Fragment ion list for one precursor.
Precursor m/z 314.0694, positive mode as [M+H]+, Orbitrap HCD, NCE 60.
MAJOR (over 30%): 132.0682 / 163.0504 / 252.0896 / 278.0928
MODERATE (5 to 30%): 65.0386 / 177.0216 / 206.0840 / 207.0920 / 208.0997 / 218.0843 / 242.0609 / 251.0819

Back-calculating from [M+H]+, 314.0694 - 1.0073 yields a neutral mass of 313.0621 Da.
Accurate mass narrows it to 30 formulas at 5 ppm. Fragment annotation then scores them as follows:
C8H14Cl2FN7O +0.1 ppm, 66%
C7H14ClFN7O2P +0.7 ppm, 100%
C16H12ClN3O2 +1.0 ppm, 100%
C15H12N3O3P +1.6 ppm, 89%
C7H13F5N3O3P +2.1 ppm, 60%
Coverage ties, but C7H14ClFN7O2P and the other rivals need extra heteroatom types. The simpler C16H12ClN3O2 is right (+1.0 ppm; RDBE 12).
Annotated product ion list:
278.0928 C16H12N3O2+, loss of hydrogen chloride (ClH)
218.0843 C15H10N2+, loss of CH3ClNO2
177.0216 C9H6ClN2+, loss of C7H7NO2
The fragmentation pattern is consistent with Nc1c(-c2ccc(Cl)cc2)cnn1-c1ccc(C(=O)O)cc1, formula C16H12ClN3O2.
